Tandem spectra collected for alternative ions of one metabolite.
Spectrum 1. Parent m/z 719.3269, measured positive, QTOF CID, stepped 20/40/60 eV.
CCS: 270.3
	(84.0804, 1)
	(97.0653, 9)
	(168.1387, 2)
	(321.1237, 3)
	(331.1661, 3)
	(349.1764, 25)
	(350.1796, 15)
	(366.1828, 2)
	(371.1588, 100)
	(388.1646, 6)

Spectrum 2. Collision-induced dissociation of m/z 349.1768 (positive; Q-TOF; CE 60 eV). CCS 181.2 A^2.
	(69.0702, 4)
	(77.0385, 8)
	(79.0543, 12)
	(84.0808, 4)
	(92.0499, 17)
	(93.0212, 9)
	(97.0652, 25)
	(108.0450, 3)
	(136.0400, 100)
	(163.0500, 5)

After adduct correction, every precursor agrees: 348.1688 from 719.3269 as [2M+Na]+; 348.1695 from 349.1768 as [M+H]+.
{"formula": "C18H24N2O5", "fragments": "from the [2M+Na]+ precursor, 371.1588 C18H24N2NaO5+, 97.0653 C6H9O+", "smiles": "N1(C(=O)c2ccc(C(=O)OC)cn2)CC(C)(C)OC2(CCCOC2)C1"}
